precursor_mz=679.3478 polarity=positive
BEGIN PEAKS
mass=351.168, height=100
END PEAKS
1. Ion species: [2M+Na]+
2. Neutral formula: C19H24N2O3
3. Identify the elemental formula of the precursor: C38H48N4NaO6+
4. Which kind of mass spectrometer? Bruker timsTOF Pro 2
5. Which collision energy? 40 eV
6. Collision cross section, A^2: 264.1
